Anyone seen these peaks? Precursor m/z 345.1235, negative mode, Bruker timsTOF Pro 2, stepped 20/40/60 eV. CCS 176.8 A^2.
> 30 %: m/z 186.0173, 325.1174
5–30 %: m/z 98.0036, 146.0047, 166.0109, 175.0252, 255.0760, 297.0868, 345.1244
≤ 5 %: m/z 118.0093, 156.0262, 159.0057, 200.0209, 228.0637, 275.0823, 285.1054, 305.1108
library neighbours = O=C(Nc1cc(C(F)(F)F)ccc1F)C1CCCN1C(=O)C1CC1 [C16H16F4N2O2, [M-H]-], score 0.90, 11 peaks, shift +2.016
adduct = [M-H]-
candidate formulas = C16H18F4N2O2 (+1.0 ppm), C12H26O9S (+3.0 ppm), C12H23N6O2PS (-9.5 ppm); 76 CHNOPSFCl formulas within 10 ppm
formula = C16H18F4N2O2
neutral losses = FH (hydrogen fluoride) to 325.1174
groups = amide; benzene ring; pyrrolidine; trifluoromethyl; aryl fluoride
smiles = CC(C)C(=O)N1CCCC1C(=O)Nc1cc(C(F)(F)F)ccc1F
name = N-[2-fluoro-5-(trifluoromethyl)phenyl]-1-(2-methylpropanoyl)pyrrolidine-2-carboxamide
